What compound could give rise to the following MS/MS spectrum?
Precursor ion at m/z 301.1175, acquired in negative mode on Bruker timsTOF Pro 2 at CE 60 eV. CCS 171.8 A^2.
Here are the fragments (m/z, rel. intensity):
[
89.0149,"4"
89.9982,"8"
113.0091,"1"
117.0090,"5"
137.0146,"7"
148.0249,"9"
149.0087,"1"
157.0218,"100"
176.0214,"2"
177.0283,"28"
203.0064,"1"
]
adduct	[M-H]-
formula	C14H17F3N2O2
smiles	CC1CCCC(C(=O)Nc2cc(C(F)(F)F)c[nH]c2=O)C1
